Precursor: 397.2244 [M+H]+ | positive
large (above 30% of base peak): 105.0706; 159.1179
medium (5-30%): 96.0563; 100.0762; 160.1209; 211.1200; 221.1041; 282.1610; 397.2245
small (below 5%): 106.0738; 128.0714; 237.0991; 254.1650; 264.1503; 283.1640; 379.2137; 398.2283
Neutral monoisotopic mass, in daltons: 396.2161. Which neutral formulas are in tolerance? C21H36Cl2F2 (+2.3 ppm), C22H28N4O3 (+2.5 ppm), C19H34F2O4S (+6.4 ppm), C12H32N10OS2 (-7.8 ppm); 63 CHNOPSFCl formulas within 10 ppm. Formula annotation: C22H28N4O3. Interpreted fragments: 282.1610 C17H20N3O+, 211.1200 C9H15N4O2+, 159.1179 C12H15+, 105.0706 C8H9+, 96.0563 C4H6N3+. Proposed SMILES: Cc1cccc(C2(C(=O)Nc3ccn(CC(=O)N4CCOCC4)n3)CCCC2)c1. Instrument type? Bruker timsTOF Pro 2. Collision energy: 40 eV. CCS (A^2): 207.5.
